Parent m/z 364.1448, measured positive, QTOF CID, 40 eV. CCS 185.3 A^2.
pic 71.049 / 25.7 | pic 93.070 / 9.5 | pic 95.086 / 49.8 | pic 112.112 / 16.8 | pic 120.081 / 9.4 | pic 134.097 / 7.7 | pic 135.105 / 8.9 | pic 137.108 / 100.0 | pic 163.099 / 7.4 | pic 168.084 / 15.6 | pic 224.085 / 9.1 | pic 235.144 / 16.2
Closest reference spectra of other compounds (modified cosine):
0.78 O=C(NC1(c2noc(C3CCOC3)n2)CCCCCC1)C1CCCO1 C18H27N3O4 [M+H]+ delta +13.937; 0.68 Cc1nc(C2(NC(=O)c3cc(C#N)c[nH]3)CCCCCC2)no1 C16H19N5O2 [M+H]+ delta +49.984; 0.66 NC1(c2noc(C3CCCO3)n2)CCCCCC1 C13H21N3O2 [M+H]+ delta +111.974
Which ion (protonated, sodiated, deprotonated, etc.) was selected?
[M+H]+
Determine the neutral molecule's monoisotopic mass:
363.1365
Which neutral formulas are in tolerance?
C16H21N5O3S (+2.8 ppm), C10H26N3O9P (-8.7 ppm), C14H26ClF3NO2P (+9.2 ppm); 86 CHNOPSFCl formulas within 10 ppm
Write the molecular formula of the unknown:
C16H21N5O3S
What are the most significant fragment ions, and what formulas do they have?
235.144 C13H19N2O2+; 224.085 C10H14N3OS+; 137.108 C8H13N2+; 120.081 C8H10N+; 112.112 C7H14N+; 95.086 C7H11+; 93.070 C7H9+; 71.049 C4H7O+
Q: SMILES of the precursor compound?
O=C(NC1(c2noc(C3CCCO3)n2)CCCCCC1)c1csnn1
